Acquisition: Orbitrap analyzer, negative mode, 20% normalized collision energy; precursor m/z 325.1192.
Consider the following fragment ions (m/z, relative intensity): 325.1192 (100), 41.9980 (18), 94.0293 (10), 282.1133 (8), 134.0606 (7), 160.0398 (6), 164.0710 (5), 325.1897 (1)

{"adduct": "[M-H]-", "candidate_formulas": "C16H20F2N2OS (+0.1 ppm), C18H18N2O4 (-0.6 ppm), C15H22ClF3O2 (+1.3 ppm), C11H15FN8O3 (+4.2 ppm); 28 CHNOPSFCl formulas within 5 ppm", "formula": "C18H18N2O4", "precursor_ion": "C18H17N2O4-", "fragments": "164.0710 C9H10NO2-; 160.0398 C9H6NO2-; 134.0606 C8H8NO-; 94.0293 C5H4NO-; 41.9980 CNO-", "diagnostic_ions": "41.9980 = cyanate", "smiles": "COc1cc(=O)n2c(c1C(=O)Nc1ccc(C(C)=O)cc1)CCC2"}
